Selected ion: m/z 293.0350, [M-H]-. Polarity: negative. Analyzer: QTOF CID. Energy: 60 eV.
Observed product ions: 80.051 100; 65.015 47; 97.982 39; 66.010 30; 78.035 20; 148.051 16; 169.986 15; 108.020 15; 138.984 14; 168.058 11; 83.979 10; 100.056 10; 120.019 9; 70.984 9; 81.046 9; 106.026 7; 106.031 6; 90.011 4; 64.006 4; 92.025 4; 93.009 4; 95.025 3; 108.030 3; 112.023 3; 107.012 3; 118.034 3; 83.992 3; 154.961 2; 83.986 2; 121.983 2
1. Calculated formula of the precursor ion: C9H11F2N4OS2-
2. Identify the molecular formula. C9H12F2N4OS2
3. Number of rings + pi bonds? 5
4. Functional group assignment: urea; thioether
5. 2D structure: CSc1nsc(NC(=O)N(CC(F)F)C2CC2)n1
6. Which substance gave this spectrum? 3-cyclopropyl-3-(2,2-difluoroethyl)-1-[3-(methylsulfanyl)-1,2,4-thiadiazol-5-yl]urea
